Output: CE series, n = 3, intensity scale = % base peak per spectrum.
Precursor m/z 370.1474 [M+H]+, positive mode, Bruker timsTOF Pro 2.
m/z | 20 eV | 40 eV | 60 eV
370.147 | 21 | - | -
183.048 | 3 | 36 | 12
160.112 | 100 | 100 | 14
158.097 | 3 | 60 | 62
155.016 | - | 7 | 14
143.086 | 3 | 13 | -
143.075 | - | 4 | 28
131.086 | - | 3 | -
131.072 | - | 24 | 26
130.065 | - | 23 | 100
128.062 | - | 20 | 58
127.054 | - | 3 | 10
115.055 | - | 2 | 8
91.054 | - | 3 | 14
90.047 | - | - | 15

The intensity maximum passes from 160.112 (C11H14N+) at low energy to 130.065 (C9H8N+) at high energy.
1. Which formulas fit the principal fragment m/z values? 183.048 C9H11O2S+; 160.112 C11H14N+; 158.097 C11H12N+; 155.016 C7H7O2S+; 143.086 C11H11+; 130.065 C9H8N+; 128.062 C10H8+; 127.054 C10H7+
2. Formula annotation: C21H23NO3S
3. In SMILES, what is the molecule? CCS(=O)(=O)c1cccc(CC(=O)N2Cc3ccccc3C3(CC3)C2)c1
4. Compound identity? 1-{2',3'-dihydro-1'H-spiro[cyclopropane-1,4'-isoquinolin]-2'-yl}-2-[3-(ethanesulfonyl)phenyl]ethan-1-one
